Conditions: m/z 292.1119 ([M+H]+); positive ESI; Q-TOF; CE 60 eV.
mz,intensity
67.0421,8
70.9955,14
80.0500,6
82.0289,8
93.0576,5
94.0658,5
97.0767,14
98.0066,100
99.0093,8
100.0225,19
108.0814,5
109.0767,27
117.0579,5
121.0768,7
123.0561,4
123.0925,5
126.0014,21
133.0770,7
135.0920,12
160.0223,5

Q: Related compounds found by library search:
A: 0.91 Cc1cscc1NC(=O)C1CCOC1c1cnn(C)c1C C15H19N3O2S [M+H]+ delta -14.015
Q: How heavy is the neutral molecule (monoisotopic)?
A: 291.1041
Q: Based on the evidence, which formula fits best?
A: C14H17N3O2S
Q: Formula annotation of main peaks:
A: 135.0920 C8H11N2+, 126.0014 C5H4NOS+, 109.0767 C6H9N2+, 100.0225 C4H6NS+, 98.0066 C4H4NS+, 97.0767 C5H9N2+, 82.0289 C4H4NO+, 67.0421 C4H5N+
Q: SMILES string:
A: Cc1c(C2OCCC2C(=O)Nc2ccsc2)cnn1C
